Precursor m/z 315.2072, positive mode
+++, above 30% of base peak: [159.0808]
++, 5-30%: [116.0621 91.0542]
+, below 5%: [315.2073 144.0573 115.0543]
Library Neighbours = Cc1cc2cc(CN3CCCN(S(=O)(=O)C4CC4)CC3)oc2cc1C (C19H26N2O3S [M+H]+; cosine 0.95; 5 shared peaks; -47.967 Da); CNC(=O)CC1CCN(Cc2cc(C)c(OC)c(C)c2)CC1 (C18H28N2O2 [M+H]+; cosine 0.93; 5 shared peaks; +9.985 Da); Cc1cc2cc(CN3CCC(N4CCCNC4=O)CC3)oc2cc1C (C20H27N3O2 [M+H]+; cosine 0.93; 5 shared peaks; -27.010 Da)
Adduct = [M+H]+
Formula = C19H26N2O2
Fragments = 159.0808 C11H11O+, 144.0573 C10H8O+, 116.0621 C9H8+, 115.0543 C9H7+, 91.0542 C7H7+
Smiles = C(c1cc2cc(C)c(C)cc2o1)N1CCC(CC(=O)NC)CC1
Name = 2-{1-[(5,6-dimethyl-1-benzofuran-2-yl)methyl]piperidin-4-yl}-N-methylacetamide
Instrument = Bruker timsTOF Pro 2
Collision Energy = stepped 20/40/60 eV
Ccs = 181.5
